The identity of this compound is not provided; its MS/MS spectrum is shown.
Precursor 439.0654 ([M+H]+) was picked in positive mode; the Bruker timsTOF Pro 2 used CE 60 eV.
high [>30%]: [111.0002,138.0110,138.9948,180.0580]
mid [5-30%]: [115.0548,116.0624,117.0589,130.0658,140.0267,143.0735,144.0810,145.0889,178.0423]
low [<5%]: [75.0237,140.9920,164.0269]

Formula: C20H20Cl2N2O3S
Smiles: O=C(NC1CCN(c2ccc(Cl)cc2)C1)C1(S(=O)(=O)c2ccc(Cl)cc2)CC1
Name: 1-(4-chlorobenzenesulfonyl)-N-[1-(4-chlorophenyl)pyrrolidin-3-yl]cyclopropane-1-carboxamide
